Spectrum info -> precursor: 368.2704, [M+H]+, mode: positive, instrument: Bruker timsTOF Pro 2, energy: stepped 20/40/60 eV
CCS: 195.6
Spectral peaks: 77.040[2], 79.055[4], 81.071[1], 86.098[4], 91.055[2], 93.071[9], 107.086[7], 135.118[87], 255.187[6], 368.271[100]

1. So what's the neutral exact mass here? 367.2624
2. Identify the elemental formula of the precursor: C23H34N3O+
3. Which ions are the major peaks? 255.187 C17H23N2+, 135.118 C10H15+, 107.086 C8H11+, 93.071 C7H9+, 86.098 C5H12N+, 79.055 C6H7+
4. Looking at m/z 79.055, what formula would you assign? C6H7+
5. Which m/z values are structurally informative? 77.040 = phenyl
6. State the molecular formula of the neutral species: C23H33N3O
7. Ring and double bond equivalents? 9
8. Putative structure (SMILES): O=C(CNc1ccccc1NC12CC3CC(CC(C3)C1)C2)N1CCCCC1
